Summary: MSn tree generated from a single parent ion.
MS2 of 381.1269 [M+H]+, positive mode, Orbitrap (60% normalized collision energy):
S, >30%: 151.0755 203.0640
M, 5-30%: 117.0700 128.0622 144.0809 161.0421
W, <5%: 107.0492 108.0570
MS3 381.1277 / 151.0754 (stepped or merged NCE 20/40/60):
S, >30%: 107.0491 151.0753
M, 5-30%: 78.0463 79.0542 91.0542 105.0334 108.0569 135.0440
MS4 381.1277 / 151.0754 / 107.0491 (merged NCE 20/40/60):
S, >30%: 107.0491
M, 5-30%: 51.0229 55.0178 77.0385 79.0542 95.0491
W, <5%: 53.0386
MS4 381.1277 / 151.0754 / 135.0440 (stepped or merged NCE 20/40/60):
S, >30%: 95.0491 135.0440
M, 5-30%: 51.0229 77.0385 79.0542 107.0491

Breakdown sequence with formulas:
C21H21N2O3S+, minus C12H10N2OS gives C9H11O2+, minus C2H4O gives C7H7O+
C21H21N2O3S+, minus C12H10N2OS gives C9H11O2+, minus CH4 gives C8H7O2+
Formula: C21H20N2O3S
Smiles: COc1ccc(CC(=O)Nc2nc3c(s2)CCc2ccccc2-3)cc1OC
